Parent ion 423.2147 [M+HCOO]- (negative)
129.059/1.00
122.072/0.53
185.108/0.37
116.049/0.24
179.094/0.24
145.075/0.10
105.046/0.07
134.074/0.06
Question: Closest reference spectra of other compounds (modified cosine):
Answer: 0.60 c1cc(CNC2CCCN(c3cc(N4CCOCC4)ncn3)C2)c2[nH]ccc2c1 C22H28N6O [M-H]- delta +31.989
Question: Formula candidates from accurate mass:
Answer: C21H26N6O (-0.8 ppm), C15H31ClN6O3 (+5.0 ppm), C19H31N4O2P (-5.2 ppm), C15H30F4N2O4 (+6.2 ppm); 47 CHNOPSFCl formulas within 10 ppm
Question: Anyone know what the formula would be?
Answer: C21H26N6O
Question: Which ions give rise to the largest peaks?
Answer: 185.108 C12H13N2-, 179.094 C8H11N4O-, 129.059 C9H7N-, 122.072 C6H8N3-, 116.049 C8H6N-
Question: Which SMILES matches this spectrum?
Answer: CNC(=O)c1nc(C)c(C)c(N2CCC(NCc3cccc4cc[nH]c34)C2)n1
Question: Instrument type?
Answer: Bruker timsTOF Pro 2
Question: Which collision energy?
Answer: 60 eV
Question: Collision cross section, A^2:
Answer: 276.7
